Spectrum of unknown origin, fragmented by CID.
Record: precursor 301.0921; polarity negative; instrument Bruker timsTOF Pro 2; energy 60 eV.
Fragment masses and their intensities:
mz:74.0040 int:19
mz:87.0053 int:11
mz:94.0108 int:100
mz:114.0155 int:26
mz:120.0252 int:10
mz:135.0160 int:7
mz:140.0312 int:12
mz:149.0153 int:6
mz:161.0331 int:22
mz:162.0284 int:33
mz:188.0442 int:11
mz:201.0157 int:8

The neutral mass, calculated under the [M-H]- assumption, is 301.0921 + 1.0073 = 302.0994 Da.
Even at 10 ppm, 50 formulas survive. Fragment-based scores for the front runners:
C13H17F2N2O2P -0.6 ppm, 97%
C12H13F3N4O2 +1.0 ppm, 97%
C12H16F2N4OS -6.3 ppm, 97%
Coverage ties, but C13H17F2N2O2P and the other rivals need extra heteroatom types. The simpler C12H13F3N4O2 is right (+1.0 ppm; RDBE 7).
Subformula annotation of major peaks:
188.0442 C7H5F3N3-, loss of C5H7NO2
162.0284 C5H3F3N3-, loss of C7H9NO2
161.0331 C6H4F3N2-, loss of C6H8N2O2
114.0155 C5H2F2N-, loss of C7H10FN3O2
Which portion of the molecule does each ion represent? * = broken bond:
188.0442 *CC(*)Nc1ccc(C(F)(F)F)nn1
162.0284 *Nc1ccc(C(F)(F)F)nn1
Final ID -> CC(C)N1C(=O)CC(Nc2ccc(C(F)(F)F)nn2)C1=O | C12H13F3N4O2
